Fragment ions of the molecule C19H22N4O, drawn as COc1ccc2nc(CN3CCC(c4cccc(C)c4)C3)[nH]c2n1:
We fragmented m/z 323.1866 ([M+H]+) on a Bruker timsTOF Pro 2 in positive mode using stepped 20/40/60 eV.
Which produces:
strong (>30%): 162.067
medium (5-30%): 105.070 134.072 145.102 162.128 174.128 323.187
weak (<5%): 80.014 117.070 130.078 133.064
